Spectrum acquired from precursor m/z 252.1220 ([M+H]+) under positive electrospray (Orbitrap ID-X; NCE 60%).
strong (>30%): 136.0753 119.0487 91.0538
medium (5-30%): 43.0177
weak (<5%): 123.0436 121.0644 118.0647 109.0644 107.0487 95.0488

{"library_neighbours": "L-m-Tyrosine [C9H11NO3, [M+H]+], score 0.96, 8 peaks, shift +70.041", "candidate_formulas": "C7H18N5O3P (0.0 ppm), C8H18ClN5O2 (-0.7 ppm), C14H18FNS (+1.3 ppm), C11H19F2NOS (-3.3 ppm), C13H17NO4 (-4.1 ppm)", "formula": "C13H17NO4", "precursor_ion": "C13H18NO4+", "fragments": "136.0753 C8H10NO+; 119.0487 C8H7O+; 91.0538 C7H7+", "groups": "ester, amide, phenol, benzene ring", "smiles": "c1cc(CC(NC(C)=O)C(=O)OCC)ccc1O"}
